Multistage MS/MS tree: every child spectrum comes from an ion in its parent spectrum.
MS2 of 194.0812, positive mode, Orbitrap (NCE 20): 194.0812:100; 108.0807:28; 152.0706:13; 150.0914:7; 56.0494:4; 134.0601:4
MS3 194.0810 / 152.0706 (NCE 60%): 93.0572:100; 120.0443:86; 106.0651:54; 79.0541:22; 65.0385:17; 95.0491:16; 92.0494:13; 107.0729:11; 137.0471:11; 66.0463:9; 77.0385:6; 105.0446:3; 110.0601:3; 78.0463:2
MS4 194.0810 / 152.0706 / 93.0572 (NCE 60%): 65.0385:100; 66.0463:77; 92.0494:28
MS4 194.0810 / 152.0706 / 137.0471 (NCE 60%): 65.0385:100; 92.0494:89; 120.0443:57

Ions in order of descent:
C10H12NO3+, minus C2H2O gives C8H10NO2+, minus C2H3O2 gives C6H7N+
C10H12NO3+, minus C2H2O gives C8H10NO2+, minus CH3 gives C7H7NO2+
Adduct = [M+H]+
Formula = C10H11NO3
Smiles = CC(=O)N(C)c1ccc(C(=O)O)cc1
